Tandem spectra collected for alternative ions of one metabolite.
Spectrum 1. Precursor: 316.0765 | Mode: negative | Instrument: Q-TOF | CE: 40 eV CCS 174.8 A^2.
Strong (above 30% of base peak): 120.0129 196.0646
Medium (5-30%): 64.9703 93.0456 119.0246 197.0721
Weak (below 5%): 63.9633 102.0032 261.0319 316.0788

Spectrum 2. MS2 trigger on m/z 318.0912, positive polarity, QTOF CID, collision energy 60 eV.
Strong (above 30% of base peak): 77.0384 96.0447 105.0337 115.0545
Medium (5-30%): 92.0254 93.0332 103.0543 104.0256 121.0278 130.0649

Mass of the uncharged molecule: 317.0838 from 316.0765 as [M-H]-, 317.0839 from 318.0912 as [M+H]+.
Q: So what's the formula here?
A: C15H15N3O3S
Q: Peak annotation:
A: from the [M-H]- precursor, 197.0721 C12H9N2O-, 196.0646 C12H8N2O-, 120.0129 C3H6NO2S-, 93.0456 C5H5N2-, 64.9703 HO2S-
Q: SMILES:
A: C=CCNS(=O)(=O)c1cccc(C(=O)Nc2ccncc2)c1
